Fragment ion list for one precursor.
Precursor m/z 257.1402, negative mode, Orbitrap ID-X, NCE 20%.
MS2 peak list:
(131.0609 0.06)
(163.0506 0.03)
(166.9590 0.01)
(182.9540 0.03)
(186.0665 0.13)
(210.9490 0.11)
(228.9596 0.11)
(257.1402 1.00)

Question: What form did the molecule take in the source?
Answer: [M-H]-
Question: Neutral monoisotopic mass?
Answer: 258.1481
Question: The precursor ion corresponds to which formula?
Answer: C14H17N4O-
Question: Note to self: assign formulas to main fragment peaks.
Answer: 186.0665 C10H8N3O-, 131.0609 C8H7N2-
Question: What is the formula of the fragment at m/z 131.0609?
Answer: C8H7N2-
Question: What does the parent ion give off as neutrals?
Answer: C4H9N (pyrrolidine) to 186.0665
Question: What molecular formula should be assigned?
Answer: C14H18N4O
Question: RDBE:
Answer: 8
Question: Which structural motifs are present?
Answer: urea; benzene ring; pyrrolidine; pyrazole
Question: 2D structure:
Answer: O=C(NCCc1ccc2cn[nH]c2c1)N1CCCC1
